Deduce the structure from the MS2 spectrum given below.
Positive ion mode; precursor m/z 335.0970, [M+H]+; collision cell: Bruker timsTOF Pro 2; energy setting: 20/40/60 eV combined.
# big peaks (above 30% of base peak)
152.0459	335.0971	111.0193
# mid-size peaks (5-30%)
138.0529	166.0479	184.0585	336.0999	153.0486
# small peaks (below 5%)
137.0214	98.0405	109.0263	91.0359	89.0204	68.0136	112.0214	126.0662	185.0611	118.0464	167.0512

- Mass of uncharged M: 334.0889
- Proposed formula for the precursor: C12H14F3N4O4+
- Which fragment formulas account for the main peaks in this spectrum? 184.0585 C6H9F3NO2+; 166.0479 C6H7F3NO+; 152.0459 C6H6N3O2+; 138.0529 C5H7F3N+; 137.0214 C5H4F3O+; 111.0193 C4H3N2O2+; 109.0263 C4H4F3+
- Any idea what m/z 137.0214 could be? C5H4F3O+
- What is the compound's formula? C12H13F3N4O4
- In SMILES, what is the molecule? COc1cc(NC(=O)N2CC(C(=O)O)C(C(F)(F)F)C2)ncn1
